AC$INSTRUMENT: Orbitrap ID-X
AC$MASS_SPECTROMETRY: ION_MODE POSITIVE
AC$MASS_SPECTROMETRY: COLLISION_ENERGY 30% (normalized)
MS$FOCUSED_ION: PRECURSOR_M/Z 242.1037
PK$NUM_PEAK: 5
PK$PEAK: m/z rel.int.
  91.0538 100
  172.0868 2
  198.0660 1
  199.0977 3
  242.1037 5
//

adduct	[M+H]+
formula	C12H11N5O
fragments	199.0977 C11H11N4+; 91.0538 C7H7+
diagnostic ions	91.0538 = benzyl/tropylium
class	Organoheterocyclic compounds > Imidazopyrimidines > Purines and purine derivatives
groups	benzene ring; imidazole; pyrimidine
smiles	Nc1nc(OCc2ccccc2)c2[nH]cnc2n1
name	o6-benzylguanine
